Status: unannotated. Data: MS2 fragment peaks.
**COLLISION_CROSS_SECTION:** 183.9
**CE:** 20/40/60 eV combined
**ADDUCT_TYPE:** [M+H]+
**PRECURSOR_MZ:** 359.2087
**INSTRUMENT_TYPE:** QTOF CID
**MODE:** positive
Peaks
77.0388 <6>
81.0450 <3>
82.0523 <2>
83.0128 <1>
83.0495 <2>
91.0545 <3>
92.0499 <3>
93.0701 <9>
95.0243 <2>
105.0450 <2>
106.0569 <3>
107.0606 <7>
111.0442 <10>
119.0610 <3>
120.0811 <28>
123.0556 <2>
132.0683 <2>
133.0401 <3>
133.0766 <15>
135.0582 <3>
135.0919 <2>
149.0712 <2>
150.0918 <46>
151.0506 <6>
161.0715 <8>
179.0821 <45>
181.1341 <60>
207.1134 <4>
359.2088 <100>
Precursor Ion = C19H27N4O3+
Formula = C19H26N4O3
Rdbe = 9
Smiles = COc1c(C)cnc(CN(C)C(=O)C2CCCOC2c2ncc[nH]2)c1C
